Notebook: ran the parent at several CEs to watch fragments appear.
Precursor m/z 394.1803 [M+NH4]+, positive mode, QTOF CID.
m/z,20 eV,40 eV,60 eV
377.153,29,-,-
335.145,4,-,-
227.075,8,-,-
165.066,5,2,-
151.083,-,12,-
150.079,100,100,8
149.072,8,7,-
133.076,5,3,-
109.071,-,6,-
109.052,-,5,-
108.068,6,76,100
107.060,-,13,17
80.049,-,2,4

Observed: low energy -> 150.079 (C8H10N2O+) base peak; high energy -> 108.068 (C6H8N2+) base peak.
1. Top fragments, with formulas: 377.153 C19H25N2O4S+, 150.079 C8H10N2O+, 108.068 C6H8N2+, 107.060 C6H7N2+
2. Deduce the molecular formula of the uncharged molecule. C19H24N2O4S
3. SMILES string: COc1cc(C)c(C(C)C)cc1S(=O)(=O)Nc1ccc(NC(C)=O)cc1
